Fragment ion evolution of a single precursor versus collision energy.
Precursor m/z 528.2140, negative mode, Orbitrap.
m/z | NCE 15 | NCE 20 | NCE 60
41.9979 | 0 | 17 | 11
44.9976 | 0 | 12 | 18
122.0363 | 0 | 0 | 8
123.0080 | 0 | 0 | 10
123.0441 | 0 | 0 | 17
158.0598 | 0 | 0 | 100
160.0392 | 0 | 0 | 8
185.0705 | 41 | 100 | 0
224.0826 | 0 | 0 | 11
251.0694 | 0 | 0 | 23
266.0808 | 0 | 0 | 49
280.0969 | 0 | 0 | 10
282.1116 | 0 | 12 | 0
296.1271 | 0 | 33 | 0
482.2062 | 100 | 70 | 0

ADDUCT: [M+HCOO]-
FRAGMENTS: 482.2062 C29H28N3O4-, 41.9979 CNO-
FORMULA: C29H29N3O4
SMILES: COc1ccc(C2C(C(=O)NCCc3c[nH]c4ccccc34)c3ccccc3C(=O)N2C)cc1OC
